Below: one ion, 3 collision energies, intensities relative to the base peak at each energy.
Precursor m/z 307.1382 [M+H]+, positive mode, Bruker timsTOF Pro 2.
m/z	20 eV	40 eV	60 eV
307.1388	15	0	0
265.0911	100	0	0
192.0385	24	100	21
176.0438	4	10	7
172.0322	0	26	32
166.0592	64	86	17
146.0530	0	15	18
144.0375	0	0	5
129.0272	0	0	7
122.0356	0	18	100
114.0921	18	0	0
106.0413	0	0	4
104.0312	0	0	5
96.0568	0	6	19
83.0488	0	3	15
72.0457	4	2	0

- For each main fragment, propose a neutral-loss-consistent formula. 265.0911 C9H12F3N4O2+, 192.0385 C6H5F3N3O+, 176.0438 C6H5F3N3+, 172.0322 C6H4F2N3O+, 166.0592 C5H7F3N3+, 114.0921 C6H12NO+, 83.0488 C5H7O+
- Top-ranked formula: C12H17F3N4O2
- Compound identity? N-ethyl-N-(propan-2-yl)-N'-[1-(2,2,2-trifluoroethyl)-1H-pyrazol-3-yl]ethanediamide
- 2D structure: FC(F)(F)Cn1ccc(NC(=O)C(=O)N(CC)C(C)C)n1
